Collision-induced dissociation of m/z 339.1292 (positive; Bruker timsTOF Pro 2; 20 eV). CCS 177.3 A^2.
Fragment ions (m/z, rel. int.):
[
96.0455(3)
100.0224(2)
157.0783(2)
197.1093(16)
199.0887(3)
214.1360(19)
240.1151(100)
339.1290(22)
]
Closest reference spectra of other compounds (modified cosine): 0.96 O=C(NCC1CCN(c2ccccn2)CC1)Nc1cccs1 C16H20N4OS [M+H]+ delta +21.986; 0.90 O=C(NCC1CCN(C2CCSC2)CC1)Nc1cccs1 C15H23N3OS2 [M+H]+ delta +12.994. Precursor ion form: [M+H]+. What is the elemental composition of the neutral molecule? C15H19FN4O2S. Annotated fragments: 240.1151 C11H15FN3O2+, 214.1360 C10H17FN3O+, 197.1093 C10H14FN2O+. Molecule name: 3-{[(2S,4S)-4-fluoro-1-[(3-methyl-1,2-oxazol-5-yl)methyl]pyrrolidin-2-yl]methyl}-1-(thiophen-3-yl)urea. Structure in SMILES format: C(=O)(NCC1CC(F)CN1Cc1cc(C)no1)Nc1ccsc1.
